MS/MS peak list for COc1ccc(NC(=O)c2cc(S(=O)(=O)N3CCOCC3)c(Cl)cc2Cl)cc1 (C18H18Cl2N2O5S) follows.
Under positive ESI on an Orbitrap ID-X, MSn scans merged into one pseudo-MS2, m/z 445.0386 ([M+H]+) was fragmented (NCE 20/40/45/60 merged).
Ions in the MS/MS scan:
Large (>30%): 267.9926; 445.0382 [C18H19Cl2N2O5S+]; 252.9691; 294.0084 [C14H10Cl2NO2+]. Medium (5-30%): 216.9925; 171.9476; 86.0597 [C4H8NO+]; 143.9527 [C6H2Cl2+]; 196.9792; 87.0675 [C4H9NO+]; 161.0025; 188.9975.
